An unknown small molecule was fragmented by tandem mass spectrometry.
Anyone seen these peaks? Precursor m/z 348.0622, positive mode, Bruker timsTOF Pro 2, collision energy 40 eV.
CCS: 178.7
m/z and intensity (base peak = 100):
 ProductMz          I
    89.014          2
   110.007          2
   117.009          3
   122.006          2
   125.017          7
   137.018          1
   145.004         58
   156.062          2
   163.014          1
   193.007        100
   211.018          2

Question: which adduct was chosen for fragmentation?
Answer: [M+H]+
Question: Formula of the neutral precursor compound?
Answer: C16H11F2N3O2S
Question: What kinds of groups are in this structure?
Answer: amide, nitrile, thioether, benzene ring, pyridine, aryl fluoride
Question: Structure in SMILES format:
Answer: CSc1[nH]c(=O)c(C(=O)N2CCc3c(F)cc(F)cc32)cc1C#N
